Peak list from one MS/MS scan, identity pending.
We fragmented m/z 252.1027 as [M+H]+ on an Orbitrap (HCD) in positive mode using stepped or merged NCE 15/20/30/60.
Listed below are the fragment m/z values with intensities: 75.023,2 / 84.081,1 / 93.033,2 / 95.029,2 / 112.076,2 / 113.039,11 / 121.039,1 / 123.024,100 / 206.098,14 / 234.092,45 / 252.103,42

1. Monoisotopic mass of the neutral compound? 251.0958
2. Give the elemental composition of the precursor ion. C13H15FNO3+
3. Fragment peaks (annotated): 234.092 C13H13FNO2+, 206.098 C12H13FNO+, 123.024 C7H4FO+
4. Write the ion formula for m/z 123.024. C7H4FO+
5. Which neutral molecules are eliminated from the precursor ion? H2O (water) to 234.092; CH2O2 (formic acid (or H2O + CO)) to 206.098
6. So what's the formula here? C13H14FNO3
7. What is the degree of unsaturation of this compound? 7
8. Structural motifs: carboxylic acid, amide, benzene ring, piperidine, aryl fluoride
9. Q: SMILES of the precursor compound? O=C(O)C1CCCN(C(=O)c2ccccc2F)C1
